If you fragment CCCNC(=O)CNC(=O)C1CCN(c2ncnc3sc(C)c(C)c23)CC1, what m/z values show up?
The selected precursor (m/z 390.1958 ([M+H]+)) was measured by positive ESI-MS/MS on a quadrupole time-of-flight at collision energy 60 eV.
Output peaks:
192.060, 999 (C9H10N3S+)
163.033, 462 (C8H7N2S+)
218.076, 145 (C11H12N3S+)
246.107, 102 (C13H16N3S+)
180.060, 56 (C8H10N3S+)
274.102, 56 (C14H16N3OS+)
244.091, 43 (C13H14N3S+)
204.061, 39
179.054, 38
232.092, 36 (C12H14N3S+)
256.091, 32 (C14H14N3S+)
165.049, 32 (C8H9N2S+)
215.064, 30 (C12H11N2S+)
216.063, 29
217.071, 26
206.076, 24 (C10H12N3S+)
203.059, 22
Collision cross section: 189.7
